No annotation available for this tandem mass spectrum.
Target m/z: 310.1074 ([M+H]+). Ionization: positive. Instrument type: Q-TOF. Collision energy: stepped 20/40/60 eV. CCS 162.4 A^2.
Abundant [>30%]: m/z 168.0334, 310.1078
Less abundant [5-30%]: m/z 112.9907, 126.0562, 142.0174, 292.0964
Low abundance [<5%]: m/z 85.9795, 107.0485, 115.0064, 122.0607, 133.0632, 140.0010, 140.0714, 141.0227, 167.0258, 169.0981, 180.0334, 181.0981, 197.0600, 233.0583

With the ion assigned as [M+H]+, the free molecule has mass 310.1074 - 1.0073 = 309.1001.
Accurate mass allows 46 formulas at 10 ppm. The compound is C13H16ClN5O2 (+2.8 ppm, 8 rings plus double bonds).
Fragment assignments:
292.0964 C13H15ClN5O+, loss of water (H2O)
168.0334 C7H7ClN3+, loss of C6H10N2O2
142.0174 C5H5ClN3+, loss of C8H12N2O2
126.0562 C6H8NO2+, loss of C7H9ClN4
112.9907 C4H2ClN2+, loss of C9H15N3O2
It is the C13H16ClN5O2 compound drawn as CNC(=O)C1CC(=O)N(C2CN(c3ncc(Cl)cn3)C2)C1.
Record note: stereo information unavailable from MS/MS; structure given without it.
